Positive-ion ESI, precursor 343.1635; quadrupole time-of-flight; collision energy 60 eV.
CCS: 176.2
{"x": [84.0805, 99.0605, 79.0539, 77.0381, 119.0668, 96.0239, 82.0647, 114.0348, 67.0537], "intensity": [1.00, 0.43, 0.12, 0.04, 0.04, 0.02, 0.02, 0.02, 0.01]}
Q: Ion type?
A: [M+H]+
Q: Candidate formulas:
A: C17H21F3N2O2 (+2.1 ppm), C22H24ClF (+3.4 ppm), C20H18N6 (-9.0 ppm); 57 CHNOPSFCl formulas within 10 ppm
Q: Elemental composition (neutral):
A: C17H21F3N2O2
Q: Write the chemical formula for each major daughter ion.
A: 119.0668 C6H9F2+, 99.0605 C6H8F+, 84.0805 C5H10N+, 79.0539 C6H7+, 77.0381 C6H5+
Q: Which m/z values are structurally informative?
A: 84.0805 = tetrahydropyridinium (piperidine type)
Q: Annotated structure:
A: O=C(C1CCCC(F)(F)C1)N1CCCC(Oc2ncccc2F)C1
Q: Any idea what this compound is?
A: 2-{[1-(3,3-difluorocyclohexanecarbonyl)piperidin-3-yl]oxy}-3-fluoropyridine
